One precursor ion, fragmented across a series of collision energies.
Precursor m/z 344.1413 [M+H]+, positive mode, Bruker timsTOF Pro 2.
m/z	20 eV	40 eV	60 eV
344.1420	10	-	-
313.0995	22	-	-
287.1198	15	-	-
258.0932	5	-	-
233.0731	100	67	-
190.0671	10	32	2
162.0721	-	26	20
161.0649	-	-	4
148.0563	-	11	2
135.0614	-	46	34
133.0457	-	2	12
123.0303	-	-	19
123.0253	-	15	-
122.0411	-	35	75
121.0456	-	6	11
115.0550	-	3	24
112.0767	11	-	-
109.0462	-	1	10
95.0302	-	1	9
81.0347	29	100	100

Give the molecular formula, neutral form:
C18H18FN3O3
Elucidated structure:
CN(Cc1ccco1)C(=O)NCCc1coc(-c2ccc(F)cc2)n1
